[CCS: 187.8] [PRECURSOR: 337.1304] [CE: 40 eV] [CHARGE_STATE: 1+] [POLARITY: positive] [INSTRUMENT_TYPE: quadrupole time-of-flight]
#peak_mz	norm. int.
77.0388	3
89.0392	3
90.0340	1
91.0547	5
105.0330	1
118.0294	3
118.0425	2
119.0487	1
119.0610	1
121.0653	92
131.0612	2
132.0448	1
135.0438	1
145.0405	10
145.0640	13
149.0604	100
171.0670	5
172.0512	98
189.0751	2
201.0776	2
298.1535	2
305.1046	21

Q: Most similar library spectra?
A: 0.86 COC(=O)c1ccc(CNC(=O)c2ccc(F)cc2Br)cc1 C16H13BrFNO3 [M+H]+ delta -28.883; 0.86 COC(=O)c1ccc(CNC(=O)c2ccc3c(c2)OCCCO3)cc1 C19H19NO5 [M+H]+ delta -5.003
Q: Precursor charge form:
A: [M+H]+
Q: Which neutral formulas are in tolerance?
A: C11H16N10OS (+0.6 ppm), C18H16N4O3 (+2.6 ppm), C14H24O7S (-3.4 ppm); 66 CHNOPSFCl formulas within 10 ppm
Q: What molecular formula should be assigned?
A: C18H16N4O3
Q: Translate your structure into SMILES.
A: COC(=O)c1ccc(CNC(=O)c2ccc(-n3cncn3)cc2)cc1
